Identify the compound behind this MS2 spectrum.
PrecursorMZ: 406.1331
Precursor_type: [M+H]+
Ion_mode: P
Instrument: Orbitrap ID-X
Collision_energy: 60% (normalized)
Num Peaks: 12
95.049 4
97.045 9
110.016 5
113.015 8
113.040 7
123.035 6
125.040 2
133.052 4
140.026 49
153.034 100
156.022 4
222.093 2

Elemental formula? C20H21ClFN3O3
Any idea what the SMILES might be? COc1ccc(F)cc1C(=O)N1CCN(C(C(N)=O)c2ccc(Cl)cc2)CC1
